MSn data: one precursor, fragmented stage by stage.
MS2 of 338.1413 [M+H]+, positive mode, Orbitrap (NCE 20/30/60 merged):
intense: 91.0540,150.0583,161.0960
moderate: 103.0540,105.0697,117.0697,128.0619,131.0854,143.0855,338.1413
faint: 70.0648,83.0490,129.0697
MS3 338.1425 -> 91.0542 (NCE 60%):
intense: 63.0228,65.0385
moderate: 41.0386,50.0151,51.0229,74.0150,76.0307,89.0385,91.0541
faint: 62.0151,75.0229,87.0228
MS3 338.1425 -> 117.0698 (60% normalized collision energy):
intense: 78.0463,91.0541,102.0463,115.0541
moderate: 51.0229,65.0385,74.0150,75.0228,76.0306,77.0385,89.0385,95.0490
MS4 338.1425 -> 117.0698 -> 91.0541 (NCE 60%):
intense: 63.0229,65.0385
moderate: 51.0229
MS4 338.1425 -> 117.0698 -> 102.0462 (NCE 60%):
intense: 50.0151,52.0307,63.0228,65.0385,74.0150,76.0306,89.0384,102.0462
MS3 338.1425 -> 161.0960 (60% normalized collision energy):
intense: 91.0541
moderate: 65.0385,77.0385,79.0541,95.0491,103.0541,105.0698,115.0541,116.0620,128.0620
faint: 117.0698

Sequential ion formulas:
C17H24NO4S+ -(C10H17NO4S)-> C7H7+
C17H24NO4S+ -(C8H15NO4S)-> C9H9+ -(C2H2)-> C7H7+
C17H24NO4S+ -(C8H15NO4S)-> C9H9+ -(CH3)-> C8H6+
C17H24NO4S+ -(C6H11NO3S)-> C11H13O+
Composition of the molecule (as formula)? C17H23NO4S. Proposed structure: c1cccc(C2(C(=O)N3CCC(S(C)(=O)=O)C3)CCOCC2)c1.
